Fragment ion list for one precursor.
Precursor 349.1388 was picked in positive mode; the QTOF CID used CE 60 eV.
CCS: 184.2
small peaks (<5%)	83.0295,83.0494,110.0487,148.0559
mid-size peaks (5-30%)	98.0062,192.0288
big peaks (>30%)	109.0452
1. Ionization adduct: [M+H]+
2. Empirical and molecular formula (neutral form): C18H21FN2O2S
3. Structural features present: amide; benzene ring; thiazole; aryl fluoride
4. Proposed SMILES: C(=O)(c1cnc(Cc2ccc(F)cc2)s1)N(CC)CC1CCOC1
5. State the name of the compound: N-ethyl-2-[(4-fluorophenyl)methyl]-N-[(oxolan-3-yl)methyl]-1,3-thiazole-5-carboxamide
